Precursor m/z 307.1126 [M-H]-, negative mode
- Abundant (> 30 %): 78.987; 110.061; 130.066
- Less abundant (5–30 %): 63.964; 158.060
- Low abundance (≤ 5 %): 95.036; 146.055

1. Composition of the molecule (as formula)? C15H20N2O3S
2. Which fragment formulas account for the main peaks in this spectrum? 158.060 C10H8NO-; 130.066 C9H8N-; 110.061 C6H8NO-; 78.987 CH3O2S-; 63.964 O2S-
3. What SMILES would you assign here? CC1CS(=O)(=O)CC1NC(=O)NC1CC1c1ccccc1
4. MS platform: Bruker timsTOF Pro 2
5. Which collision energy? 40 eV
6. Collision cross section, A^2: 174.0
